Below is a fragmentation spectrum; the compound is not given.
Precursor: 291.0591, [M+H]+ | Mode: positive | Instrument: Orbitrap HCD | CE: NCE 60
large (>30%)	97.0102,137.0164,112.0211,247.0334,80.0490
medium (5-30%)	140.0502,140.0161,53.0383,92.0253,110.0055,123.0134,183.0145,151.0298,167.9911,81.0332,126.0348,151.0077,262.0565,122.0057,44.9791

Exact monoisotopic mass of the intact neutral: 290.0525. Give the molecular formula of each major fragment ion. 262.0565 C13H11FN2OS+, 247.0334 C12H8FN2OS+, 151.0077 C7H5NOS+, 140.0502 C7H7FNO+, 137.0164 C6H5N2S+, 126.0348 C6H5FNO+, 123.0134 C6H5NS+, 92.0253 C6H4O+. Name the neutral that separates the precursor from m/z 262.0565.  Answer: CHO. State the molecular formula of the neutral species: C14H11FN2O2S. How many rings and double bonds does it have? 10. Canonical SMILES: COc1ccc(Nc2nc(-c3ccoc3)cs2)cc1F.
